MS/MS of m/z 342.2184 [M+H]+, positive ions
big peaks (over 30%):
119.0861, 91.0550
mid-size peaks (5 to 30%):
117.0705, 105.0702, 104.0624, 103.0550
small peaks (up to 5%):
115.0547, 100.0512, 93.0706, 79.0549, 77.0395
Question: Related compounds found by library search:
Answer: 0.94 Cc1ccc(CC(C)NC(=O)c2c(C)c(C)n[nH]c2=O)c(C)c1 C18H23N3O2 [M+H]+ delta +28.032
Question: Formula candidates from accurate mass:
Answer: C20H27N3O2 (+2.3 ppm), C10H25F2N9O2 (+3.5 ppm), C12H31N5O4S (+4.2 ppm); 29 CHNOPSFCl formulas within 10 ppm
Question: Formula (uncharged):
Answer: C20H27N3O2
Question: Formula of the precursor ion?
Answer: C20H28N3O2+
Question: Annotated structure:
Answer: Cc1ccccc1C(C)Cc1nc(CC(=O)NC2CCCCC2)no1
Question: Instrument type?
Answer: Bruker timsTOF Pro 2
Question: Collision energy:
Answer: 60 eV
Question: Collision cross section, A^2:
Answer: 186.2
